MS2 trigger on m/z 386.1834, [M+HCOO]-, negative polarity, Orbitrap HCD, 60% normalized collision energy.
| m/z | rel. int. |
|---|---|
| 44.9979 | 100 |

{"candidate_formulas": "C18H23N5O2 (+0.1 ppm), C14H28FNO7 (+0.6 ppm), C15H32FNO2S2 (-1.9 ppm); 16 CHNOPSFCl formulas within 5 ppm", "formula": "C18H23N5O2", "precursor_ion": "C19H24N5O4-", "rdbe": "10", "name": "1-BENZYL-3-[1-(3-ETHOXYPYRAZIN-2-YL)PYRROLIDIN-3-YL]UREA", "smiles": "CCOc1nccnc1N1CCC(NC(=O)NCc2ccccc2)C1"}
